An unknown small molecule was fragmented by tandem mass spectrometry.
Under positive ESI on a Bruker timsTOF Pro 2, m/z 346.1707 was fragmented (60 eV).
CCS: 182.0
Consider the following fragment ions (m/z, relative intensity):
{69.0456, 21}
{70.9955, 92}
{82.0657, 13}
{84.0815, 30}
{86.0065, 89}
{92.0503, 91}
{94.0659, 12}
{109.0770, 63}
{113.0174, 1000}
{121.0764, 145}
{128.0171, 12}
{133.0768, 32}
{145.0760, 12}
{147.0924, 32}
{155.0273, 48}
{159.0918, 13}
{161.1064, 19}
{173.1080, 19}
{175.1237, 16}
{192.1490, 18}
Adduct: [M+H]+
Formula: C17H23N5OS
Smiles: n1c(CN2CCC(CNc3cc(C)ccn3)C2)csc1NC(C)=O
